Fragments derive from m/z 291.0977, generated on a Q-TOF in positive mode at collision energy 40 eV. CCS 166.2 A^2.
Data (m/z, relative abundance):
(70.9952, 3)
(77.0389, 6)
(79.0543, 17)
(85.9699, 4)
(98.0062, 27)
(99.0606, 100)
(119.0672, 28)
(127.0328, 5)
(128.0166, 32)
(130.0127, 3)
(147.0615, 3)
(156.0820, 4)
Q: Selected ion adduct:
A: [M+H]+
Q: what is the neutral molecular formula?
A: C12H16F2N2O2S
Q: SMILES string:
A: O=C(NCc1nc(CO)cs1)C1CCC(F)(F)CC1
